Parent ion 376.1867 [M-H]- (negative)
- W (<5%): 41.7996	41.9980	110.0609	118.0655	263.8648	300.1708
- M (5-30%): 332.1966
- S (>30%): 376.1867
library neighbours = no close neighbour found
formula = C19H27N3O5
fragments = 332.1966 C18H26N3O3-, 300.1708 C17H22N3O2-, 118.0655 C8H8N-
neutral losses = CO2 (carbon dioxide) to 332.1966
groups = carboxylic acid; amide; methoxy; urea; benzene ring; piperidine
smiles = C1CN(C(=O)N(C)C)CCC1C(=O)NCCc1ccc(C(=O)O)cc1OC
instrument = Orbitrap ID-X
collision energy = NCE 20
